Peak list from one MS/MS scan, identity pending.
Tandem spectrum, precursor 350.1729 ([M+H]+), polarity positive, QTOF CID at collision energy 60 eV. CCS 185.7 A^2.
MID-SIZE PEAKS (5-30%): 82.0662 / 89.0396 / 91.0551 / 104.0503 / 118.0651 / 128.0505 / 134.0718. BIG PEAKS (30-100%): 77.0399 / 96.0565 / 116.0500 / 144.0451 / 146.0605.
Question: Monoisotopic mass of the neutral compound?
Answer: 349.1651
Question: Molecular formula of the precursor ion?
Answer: C18H20N7O+
Question: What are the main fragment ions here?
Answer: 134.0718 C7H8N3+; 96.0565 C4H6N3+; 82.0662 C5H8N+; 77.0399 C6H5+
Question: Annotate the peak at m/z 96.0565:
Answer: C4H6N3+
Question: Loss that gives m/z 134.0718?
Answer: C11H12N4O
Question: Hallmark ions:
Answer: 77.0399 = phenyl
Question: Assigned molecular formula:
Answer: C18H19N7O
Question: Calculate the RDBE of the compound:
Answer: 13
Question: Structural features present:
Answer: amide, aniline nitrogen, benzene ring, piperidine
Question: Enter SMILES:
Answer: O=C(c1cn(-c2ccccc2)nn1)N1CCC(Nc2cccnn2)CC1
